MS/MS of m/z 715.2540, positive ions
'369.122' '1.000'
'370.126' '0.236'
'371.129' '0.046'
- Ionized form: [2M+Na]+
- Based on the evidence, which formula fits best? C21H18N2O3
- What's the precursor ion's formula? C42H36N4NaO6+
- DBE: 14
- Instrument: Bruker timsTOF Pro 2
- Collision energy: 40 eV
- Collision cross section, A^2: 256.6
